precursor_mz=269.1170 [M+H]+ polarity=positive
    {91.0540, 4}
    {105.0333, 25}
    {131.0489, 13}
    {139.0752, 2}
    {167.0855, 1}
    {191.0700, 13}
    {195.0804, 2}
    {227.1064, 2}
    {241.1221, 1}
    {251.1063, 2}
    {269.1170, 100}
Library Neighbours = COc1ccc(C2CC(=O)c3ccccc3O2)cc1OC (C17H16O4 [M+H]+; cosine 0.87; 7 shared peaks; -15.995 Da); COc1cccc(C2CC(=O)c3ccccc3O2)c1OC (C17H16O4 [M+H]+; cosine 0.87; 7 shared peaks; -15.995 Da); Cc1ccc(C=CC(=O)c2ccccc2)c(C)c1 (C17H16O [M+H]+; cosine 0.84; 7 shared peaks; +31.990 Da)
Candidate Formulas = C7H14F2N6O3 (+0.7 ppm), C17H16O3 (-0.8 ppm), C12H19F3OS (-4.3 ppm); 15 CHNOPSFCl formulas within 5 ppm
Formula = C17H16O3
Fragments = 191.0700 C11H11O3+, 131.0489 C9H7O+, 105.0333 C7H5O+, 91.0540 C7H7+
Neutral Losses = C6H6 (benzene) to 191.0700
Name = 3,4-Dimethoxychalcone
Smiles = COc1ccc(C=CC(=O)c2ccccc2)cc1OC
Instrument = Orbitrap ID-X
Collision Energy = NCE 20
